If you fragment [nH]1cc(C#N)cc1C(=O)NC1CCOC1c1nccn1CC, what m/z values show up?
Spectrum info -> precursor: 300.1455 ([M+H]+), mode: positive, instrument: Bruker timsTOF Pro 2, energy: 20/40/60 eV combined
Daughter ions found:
82.053 [3] "C4H6N2+"
83.061 [3] "C4H7N2+"
95.061 [3] "C5H7N2+"
97.077 [6] "C5H9N2+"
109.077 [8] "C6H9N2+"
111.092 [3] "C6H11N2+"
119.025 [4] "C6H3N2O+"
119.061 [3] "C7H7N2+"
123.090 [7]
134.073 [6] "C7H8N3+"
135.088 [6]
136.089 [4] "C7H10N3+"
137.097 [20]
152.119 [19] "C8H14N3+"
164.119 [61] "C9H14N3+"
182.130 [39] "C9H16N3O+"
190.098 [3] "C10H12N3O+"
282.136 [6] "C15H16N5O+"
300.146 [100] "C15H18N5O2+"
